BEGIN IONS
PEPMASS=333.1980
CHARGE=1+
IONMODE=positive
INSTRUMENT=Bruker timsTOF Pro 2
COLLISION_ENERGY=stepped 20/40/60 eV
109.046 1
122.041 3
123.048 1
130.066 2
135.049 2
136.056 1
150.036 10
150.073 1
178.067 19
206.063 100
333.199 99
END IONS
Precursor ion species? [M+H]+. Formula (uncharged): C19H25FN2O2. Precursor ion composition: C19H26FN2O2+. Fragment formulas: 206.063 C11H9FNO2+; 178.067 C10H9FNO+; 150.036 C8H5FNO+. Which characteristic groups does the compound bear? amide; lactam; benzene ring; aryl fluoride. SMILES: CCC1CCCCCN1C(=O)c1cc(N2CCCC2=O)ccc1F. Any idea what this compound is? 1-[3-(2-ethylazepane-1-carbonyl)-4-fluorophenyl]pyrrolidin-2-one.
